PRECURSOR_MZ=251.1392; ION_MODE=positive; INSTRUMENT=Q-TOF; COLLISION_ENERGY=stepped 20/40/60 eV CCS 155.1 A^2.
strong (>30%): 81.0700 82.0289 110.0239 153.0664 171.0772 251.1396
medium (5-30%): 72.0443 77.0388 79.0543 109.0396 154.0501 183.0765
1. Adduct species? [M+H]+
2. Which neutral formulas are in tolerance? C13H18N2O3 (+0.7 ppm), C11H20F2N2S (+1.6 ppm), C10H19FN2O4 (-3.8 ppm), C8H19ClN6O (+4.1 ppm), C11H23O4P (-5.9 ppm); 9 CHNOPSFCl formulas within 10 ppm
3. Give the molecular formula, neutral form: C13H18N2O3
4. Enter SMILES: C1COC2CCCCC2N1C(=O)c1cc(C)no1
